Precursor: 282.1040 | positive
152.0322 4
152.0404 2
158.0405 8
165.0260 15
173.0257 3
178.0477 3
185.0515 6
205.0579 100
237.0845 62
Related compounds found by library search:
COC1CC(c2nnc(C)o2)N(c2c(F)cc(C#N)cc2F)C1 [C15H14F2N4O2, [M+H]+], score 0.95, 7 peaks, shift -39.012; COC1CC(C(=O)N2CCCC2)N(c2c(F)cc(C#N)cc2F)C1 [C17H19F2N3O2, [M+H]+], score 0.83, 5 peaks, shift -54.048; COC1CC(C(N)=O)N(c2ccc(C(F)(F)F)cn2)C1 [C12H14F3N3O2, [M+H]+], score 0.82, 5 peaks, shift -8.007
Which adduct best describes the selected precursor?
[M+H]+
So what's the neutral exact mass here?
281.0976
Which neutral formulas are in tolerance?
C10H17ClF5N (-0.9 ppm), C13H13F2N3O2 (-3.1 ppm), C14H17FNO2P (-4.9 ppm), C15H17ClFNO (-5.5 ppm), C8H16F5N3S (-6.4 ppm); 25 CHNOPSFCl formulas within 10 ppm
Composition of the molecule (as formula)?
C13H13F2N3O2
Which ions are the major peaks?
237.0845 C12H11F2N2O+; 205.0579 C11H7F2N2+; 185.0515 C11H6FN2+; 165.0260 C8H3F2N2+; 152.0322 C8H4F2N+
What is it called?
(2S,4S)-1-(4-cyano-2,6-difluorophenyl)-4-methoxypyrrolidine-2-carboxamide
What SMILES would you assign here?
COC1CC(C(N)=O)N(c2c(F)cc(C#N)cc2F)C1
Instrument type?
Bruker timsTOF Pro 2
Collision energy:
stepped 20/40/60 eV
Collision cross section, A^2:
232.8
